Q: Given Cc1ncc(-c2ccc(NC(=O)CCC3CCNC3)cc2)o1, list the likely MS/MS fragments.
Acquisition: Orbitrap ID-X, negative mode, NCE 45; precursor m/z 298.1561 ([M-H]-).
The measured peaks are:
strong (>30%): 157.040 [C9H5N2O-] 255.137
medium (5-30%): 173.071 [C10H9N2O-] 130.053 [C8H6N2-] 298.156 [C17H20N3O2-]
weak (<5%): 211.123 [C14H15N2-]
